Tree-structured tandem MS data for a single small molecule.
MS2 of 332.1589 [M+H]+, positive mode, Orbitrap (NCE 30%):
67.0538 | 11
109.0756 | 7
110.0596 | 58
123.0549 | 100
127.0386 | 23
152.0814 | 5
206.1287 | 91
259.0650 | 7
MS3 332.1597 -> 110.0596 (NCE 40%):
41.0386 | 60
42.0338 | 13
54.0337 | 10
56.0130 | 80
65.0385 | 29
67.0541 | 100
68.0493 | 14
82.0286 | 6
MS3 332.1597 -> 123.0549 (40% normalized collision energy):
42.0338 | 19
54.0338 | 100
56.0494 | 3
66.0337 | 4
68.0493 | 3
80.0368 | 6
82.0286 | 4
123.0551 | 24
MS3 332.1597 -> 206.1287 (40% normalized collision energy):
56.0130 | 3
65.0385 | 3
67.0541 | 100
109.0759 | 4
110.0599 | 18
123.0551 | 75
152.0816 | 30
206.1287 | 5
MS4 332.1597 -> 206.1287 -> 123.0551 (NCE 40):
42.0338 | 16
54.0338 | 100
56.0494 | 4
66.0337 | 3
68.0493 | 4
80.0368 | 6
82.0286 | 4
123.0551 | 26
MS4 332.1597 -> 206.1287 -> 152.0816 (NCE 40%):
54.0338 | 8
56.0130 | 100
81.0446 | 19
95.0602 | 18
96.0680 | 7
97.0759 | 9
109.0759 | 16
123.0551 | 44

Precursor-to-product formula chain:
C17H22N3O4+ -(C11H14N2O3)-> C6H8NO+
C17H22N3O4+ -(C11H15NO3)-> C6H7N2O+
C17H22N3O4+ -(C6H6O3)-> C11H16N3O+ -(C5H9N)-> C6H7N2O+
C17H22N3O4+ -(C6H6O3)-> C11H16N3O+ -(C4H6)-> C7H10N3O+
Q: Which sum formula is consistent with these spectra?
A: C17H21N3O4
Q: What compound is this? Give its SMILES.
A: Cc1cc(C(=O)N2CCC(Oc3cc(C)oc(=O)c3)CC2)n(C)n1
